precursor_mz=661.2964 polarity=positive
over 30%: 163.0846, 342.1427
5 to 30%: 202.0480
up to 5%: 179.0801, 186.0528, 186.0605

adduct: [2M+Na]+
neutral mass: 319.1532
formula: C16H21N3O4
fragments: 342.1427 C16H21N3NaO4+
smiles: N(C(=O)C(CC)CC)c1nonc1-c1ccc(OC)c(OC)c1
instrument: Bruker timsTOF Pro 2
collision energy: 60 eV
ccs: 272.9
